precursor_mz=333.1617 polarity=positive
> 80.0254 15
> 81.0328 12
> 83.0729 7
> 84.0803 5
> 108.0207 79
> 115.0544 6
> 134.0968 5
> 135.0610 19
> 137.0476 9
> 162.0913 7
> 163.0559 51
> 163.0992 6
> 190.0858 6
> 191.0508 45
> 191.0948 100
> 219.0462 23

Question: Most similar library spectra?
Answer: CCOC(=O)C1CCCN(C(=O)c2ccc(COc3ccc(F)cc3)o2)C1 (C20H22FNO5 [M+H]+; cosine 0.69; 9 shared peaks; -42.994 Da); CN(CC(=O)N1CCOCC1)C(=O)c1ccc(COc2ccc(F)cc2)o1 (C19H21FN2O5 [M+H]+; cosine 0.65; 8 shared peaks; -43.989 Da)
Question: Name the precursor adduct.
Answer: [M+H]+
Question: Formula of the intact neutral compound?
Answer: C18H21FN2O3
Question: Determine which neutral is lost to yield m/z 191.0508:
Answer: C7H14N2O
Question: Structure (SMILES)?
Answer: CNC1CCCN(C(=O)c2ccc(COc3ccc(F)cc3)o2)C1
Question: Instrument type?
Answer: Bruker timsTOF Pro 2
Question: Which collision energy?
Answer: 40 eV
Question: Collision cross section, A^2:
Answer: 178.4
